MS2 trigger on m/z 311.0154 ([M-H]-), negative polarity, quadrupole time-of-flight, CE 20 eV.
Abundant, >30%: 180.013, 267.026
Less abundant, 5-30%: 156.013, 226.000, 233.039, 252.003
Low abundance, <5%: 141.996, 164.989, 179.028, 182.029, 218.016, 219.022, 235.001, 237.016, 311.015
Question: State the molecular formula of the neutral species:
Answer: C12H12N2O4S2
Question: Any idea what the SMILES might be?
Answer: COc1csc(C(=O)NCCc2nc(C(=O)O)cs2)c1
